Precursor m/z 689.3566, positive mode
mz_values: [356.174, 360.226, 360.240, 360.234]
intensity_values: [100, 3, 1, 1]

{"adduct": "[2M+Na]+", "formula": "C21H23N3O", "instrument": "Bruker timsTOF Pro 2", "collision_energy": "20 eV", "ccs": "274.3"}
